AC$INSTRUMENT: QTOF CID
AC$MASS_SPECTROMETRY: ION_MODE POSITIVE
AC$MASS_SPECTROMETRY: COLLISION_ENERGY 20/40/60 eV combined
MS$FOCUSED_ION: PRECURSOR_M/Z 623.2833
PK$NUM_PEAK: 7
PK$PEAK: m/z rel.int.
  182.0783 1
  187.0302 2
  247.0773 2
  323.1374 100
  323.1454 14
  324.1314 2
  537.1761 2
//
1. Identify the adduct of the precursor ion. [2M+Na]+
2. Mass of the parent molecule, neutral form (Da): 300.1474
3. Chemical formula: C17H20N2O3
4. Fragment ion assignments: 323.1374 C17H20N2NaO3+
5. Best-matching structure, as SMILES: CC(C)c1cnc(COc2cccc(NC(=O)C3CC3)c2)o1
